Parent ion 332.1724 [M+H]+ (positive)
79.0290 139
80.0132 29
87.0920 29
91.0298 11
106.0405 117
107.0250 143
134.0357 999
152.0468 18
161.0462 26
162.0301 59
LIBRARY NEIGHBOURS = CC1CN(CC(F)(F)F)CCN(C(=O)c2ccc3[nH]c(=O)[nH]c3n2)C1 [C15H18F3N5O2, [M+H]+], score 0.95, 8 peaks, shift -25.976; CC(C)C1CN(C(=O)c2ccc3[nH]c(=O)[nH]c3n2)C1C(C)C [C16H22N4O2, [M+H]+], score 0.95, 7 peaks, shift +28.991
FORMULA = C16H21N5O3
FRAGMENTS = 162.0301 C7H4N3O2+; 134.0357 C6H4N3O+; 106.0405 C5H4N3+
GROUPS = amide; pyridine; piperazine; imidazole
SMILES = CC(C)(C)C(=O)N1CCN(C(=O)c2ccc3[nH]c(=O)[nH]c3n2)CC1
NAME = 5-[4-(2,2-dimethylpropanoyl)piperazine-1-carbonyl]-1H,2H,3H-imidazo[4,5-b]pyridin-2-one
INSTRUMENT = Bruker timsTOF Pro 2
COLLISION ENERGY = 60 eV
CCS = 177.1
